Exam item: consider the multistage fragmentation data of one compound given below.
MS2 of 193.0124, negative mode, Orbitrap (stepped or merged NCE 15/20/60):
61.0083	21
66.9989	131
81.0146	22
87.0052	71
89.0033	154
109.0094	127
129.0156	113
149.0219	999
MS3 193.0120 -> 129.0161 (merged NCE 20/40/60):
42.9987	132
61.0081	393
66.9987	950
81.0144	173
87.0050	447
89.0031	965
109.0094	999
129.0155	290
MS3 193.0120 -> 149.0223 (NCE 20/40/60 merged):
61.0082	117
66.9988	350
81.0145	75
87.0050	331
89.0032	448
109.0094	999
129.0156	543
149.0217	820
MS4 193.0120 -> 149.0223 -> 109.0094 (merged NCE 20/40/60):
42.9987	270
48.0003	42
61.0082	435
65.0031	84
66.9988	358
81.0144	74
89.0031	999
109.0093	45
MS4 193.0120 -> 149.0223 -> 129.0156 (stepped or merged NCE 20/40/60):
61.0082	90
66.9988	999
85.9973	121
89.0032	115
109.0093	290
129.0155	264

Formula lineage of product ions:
C7H4F3O3- -(CHFO2)-> C6H3F2O-
C7H4F3O3- -(CO2)-> C6H4F3O- -(F2H2)-> C6H2FO-
C7H4F3O3- -(CO2)-> C6H4F3O- -(FH)-> C6H3F2O-
Question: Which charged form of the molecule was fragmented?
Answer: [M-H]-
Question: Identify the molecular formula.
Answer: C7H5F3O3
Question: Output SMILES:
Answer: Cc1cc(C(=O)O)c(C(F)(F)F)o1
